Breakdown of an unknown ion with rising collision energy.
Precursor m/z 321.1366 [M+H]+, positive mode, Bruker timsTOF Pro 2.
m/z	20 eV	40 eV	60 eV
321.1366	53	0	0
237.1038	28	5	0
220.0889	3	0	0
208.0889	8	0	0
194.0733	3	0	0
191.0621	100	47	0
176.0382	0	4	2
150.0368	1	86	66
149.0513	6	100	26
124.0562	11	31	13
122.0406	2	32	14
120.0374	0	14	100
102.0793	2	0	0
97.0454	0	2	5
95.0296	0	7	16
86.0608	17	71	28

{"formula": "C15H17FN4O3", "smiles": "Cc1nc(C(NC(=O)C2CNCCO2)c2ccccc2F)no1"}
